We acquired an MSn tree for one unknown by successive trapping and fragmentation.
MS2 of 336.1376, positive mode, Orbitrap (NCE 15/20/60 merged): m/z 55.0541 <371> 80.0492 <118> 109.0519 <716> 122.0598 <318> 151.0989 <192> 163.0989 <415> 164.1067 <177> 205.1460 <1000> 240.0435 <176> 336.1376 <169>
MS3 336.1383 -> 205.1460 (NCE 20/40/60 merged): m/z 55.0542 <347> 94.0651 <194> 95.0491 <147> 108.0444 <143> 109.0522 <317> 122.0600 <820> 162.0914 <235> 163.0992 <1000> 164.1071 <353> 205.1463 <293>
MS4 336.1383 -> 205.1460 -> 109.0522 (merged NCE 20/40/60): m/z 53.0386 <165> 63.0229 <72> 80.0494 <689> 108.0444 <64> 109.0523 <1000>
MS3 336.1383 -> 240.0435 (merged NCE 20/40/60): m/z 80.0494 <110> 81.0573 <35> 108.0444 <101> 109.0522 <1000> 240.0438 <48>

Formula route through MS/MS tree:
C16H22N3O3S+ -(C7H12)-> C9H10N3O3S+
Question: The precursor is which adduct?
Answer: [M+H]+
Question: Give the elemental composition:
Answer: C16H21N3O3S
Question: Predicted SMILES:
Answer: C1CC(n2nccc2S(=O)(=O)Nc2ccccc2OC(C)C)C1
